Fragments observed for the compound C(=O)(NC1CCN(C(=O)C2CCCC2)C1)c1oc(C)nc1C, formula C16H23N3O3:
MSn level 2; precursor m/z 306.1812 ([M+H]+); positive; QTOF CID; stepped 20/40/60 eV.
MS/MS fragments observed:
# DOMINANT (>30%)
306.1813 [C16H24N3O3+] / 210.1245 [C10H16N3O2+]
# INTERMEDIATE (5-30%)
124.0398 [C6H6NO2+] / 96.0450 [C5H6NO+] / 70.0654 [C4H8N+] / 69.0702 [C5H9+]
# MINOR (<5%)
193.0978 [C10H13N2O2+] / 164.0826 [C8H10N3O+] / 98.0606 [C5H8NO+] / 97.0656 [C6H9O+] / 68.0497 [C4H6N+]
CCS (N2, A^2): 176.1
